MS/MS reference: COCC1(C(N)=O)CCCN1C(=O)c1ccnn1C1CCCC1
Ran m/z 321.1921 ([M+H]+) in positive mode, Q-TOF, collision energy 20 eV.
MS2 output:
321.1926	12
253.1303	3
236.1034	24
221.1036	7
208.1085	100
176.0826	5
114.0918	2
